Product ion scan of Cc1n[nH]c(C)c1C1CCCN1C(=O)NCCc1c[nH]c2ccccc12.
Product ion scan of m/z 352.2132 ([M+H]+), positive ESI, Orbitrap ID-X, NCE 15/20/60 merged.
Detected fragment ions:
70.0649 999
256.1449 171
144.0806 52
187.0871 22
